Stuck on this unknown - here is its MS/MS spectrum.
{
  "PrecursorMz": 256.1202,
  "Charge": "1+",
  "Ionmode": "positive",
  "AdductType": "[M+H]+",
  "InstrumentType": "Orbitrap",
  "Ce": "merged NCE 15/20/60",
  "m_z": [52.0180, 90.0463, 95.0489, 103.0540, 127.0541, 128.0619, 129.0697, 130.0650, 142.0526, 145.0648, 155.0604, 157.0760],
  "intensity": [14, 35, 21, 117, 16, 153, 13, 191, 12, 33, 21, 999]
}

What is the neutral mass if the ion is [M+H]+? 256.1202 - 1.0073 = 255.1129 Da.
A 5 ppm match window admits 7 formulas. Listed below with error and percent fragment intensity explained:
C10H14FN5O2 -0.9 ppm, 36%
C11H18N3O2P -2.9 ppm, 36%
C13H13N5O +3.6 ppm, 100%
We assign C13H13N5O, which fits the MS/MS peaks best (+3.6 ppm; RDBE = 10).
Going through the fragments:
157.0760 C10H9N2+, loss of C3H5N3O
90.0463 C7H6+, loss of C6H8N5O
Matched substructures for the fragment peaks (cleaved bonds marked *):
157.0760 *Cc1ccc(-n2cccn2)cc1
90.0463 *Cc1ccc(*)cc1
Answer: C13H13N5O, OCc1cn(Cc2ccc(-n3cccn3)cc2)nn1
